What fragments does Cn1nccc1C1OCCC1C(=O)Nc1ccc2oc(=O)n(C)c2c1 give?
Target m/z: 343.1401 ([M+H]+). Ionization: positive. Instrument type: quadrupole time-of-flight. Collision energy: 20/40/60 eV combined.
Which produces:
{"productMz": [83.061, 94.066, 95.061, 108.045, 121.077, 122.024, 122.084, 123.092, 133.077, 135.092, 136.040, 151.088, 153.103, 163.051, 165.067, 191.046, 243.077, 257.103, 325.130, 343.141], "rel": [9, 6, 8, 4, 6, 7, 7, 11, 3, 13, 6, 3, 36, 42, 4, 11, 6, 4, 4, 100], "annotation": ["C4H7N2+", "", "C5H7N2+", "C6H6NO+", "C7H9N2+", "", "C7H10N2+", "C7H11N2+", "C8H9N2+", "C8H11N2+", "C7H6NO2+", "C8H11N2O+", "C8H13N2O+", "C8H7N2O2+", "C8H9N2O2+", "C9H7N2O3+", "C13H11N2O3+", "C13H13N4O2+", "C17H17N4O3+", "C17H19N4O4+"]}
Collision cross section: 190.9
